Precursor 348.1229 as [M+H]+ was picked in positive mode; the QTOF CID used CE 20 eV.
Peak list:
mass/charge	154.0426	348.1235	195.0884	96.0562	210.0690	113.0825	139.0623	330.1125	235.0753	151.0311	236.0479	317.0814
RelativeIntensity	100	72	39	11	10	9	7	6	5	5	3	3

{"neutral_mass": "347.1149", "formula": "C16H18ClN5O2", "precursor_ion": "C16H19ClN5O2+", "fragments": "330.1125 C16H17ClN5O+, 210.0690 C11H13ClNO+, 195.0884 C8H11N4O2+, 154.0426 C8H9ClN+, 151.0311 C9H8Cl+, 139.0623 C5H7N4O+, 113.0825 C4H9N4+, 96.0562 C4H6N3+", "neutral_losses": "H2O (water) to 330.1125", "smiles": "c1c(Cl)cccc1C1C(C(=O)NCc2ncn(C)n2)CC(=O)N1C"}
